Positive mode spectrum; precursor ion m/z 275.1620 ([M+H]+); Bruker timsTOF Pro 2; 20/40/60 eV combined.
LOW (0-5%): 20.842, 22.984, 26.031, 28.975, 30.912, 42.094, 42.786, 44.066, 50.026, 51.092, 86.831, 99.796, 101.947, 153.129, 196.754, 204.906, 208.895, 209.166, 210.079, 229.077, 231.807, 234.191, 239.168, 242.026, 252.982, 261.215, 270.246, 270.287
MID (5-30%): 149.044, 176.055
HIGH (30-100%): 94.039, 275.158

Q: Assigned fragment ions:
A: 176.055 C7H6N5O+, 94.039 C4H4N3+
Q: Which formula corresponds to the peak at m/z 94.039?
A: C4H4N3+
Q: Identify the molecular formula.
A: C13H18N6O
Q: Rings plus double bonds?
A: 8
Q: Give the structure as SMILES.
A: C(C)(C)C1CC1NC(=O)c1cnn(C)c1-n1cnnc1
Q: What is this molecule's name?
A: rac-1-methyl-N-[(1R,2S)-2-(propan-2-yl)cyclopropyl]-5-(4H-1,2,4-triazol-4-yl)-1H-pyrazole-4-carboxamide
